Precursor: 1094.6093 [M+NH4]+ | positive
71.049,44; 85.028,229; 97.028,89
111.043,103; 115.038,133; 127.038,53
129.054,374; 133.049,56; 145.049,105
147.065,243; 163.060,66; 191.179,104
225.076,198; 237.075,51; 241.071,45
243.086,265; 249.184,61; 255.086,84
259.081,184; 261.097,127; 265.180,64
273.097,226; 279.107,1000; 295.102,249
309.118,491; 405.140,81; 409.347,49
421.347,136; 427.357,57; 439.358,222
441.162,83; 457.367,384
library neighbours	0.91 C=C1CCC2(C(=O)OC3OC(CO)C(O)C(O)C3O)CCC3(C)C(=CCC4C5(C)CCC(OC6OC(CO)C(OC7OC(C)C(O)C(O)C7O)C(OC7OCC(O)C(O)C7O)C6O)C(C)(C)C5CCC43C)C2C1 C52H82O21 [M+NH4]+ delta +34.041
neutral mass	1076.5767
formula	C53H88O22
fragments	457.367 C30H49O3+, 309.118 C12H21O9+, 279.107 C11H19O8+
rdbe	10
class	Triterpenoids
np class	Terpenoids; Triterpenoids
smiles	CC1OC(OC2C(OC3COC(OC4CCC5(C)C(CCC6(C)C5CCC57OCC8(CCC(C)(CO)CC85)C(O)CC67C)C4(C)C)C(OC4OC(CO)C(O)C(O)C4O)C3O)OC(CO)C(O)C2O)C(O)C(O)C1O
name	ardisicrenoside A
reported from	Ardisia japonica, Ardisia crenata, Ardisia mamillata
instrument	Orbitrap ID-X
collision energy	NCE 20
